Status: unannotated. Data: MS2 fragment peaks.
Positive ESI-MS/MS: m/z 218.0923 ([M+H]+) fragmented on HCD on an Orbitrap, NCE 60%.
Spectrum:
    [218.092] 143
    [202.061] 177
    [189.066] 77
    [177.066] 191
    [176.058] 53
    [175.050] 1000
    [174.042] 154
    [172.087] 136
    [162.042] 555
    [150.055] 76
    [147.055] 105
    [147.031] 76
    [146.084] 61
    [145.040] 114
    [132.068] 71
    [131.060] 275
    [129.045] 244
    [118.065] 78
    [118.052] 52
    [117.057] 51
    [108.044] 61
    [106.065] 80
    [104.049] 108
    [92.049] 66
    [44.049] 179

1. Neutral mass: 217.0851
2. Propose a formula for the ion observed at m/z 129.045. C8H5N2+
3. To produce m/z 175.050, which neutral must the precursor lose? C2H5N
4. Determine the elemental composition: C11H11N3O2
5. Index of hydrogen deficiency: 8
6. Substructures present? carboxylic acid, aniline nitrogen, benzene ring, pyrimidine
7. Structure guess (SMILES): CN(C)c1ncnc2cc(C(=O)O)ccc12
